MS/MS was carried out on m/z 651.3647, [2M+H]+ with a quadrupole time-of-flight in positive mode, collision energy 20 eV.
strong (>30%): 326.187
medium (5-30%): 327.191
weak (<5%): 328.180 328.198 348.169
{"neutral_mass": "325.1790", "formula": "C19H23N3O2", "precursor_ion": "C38H47N6O4+"}
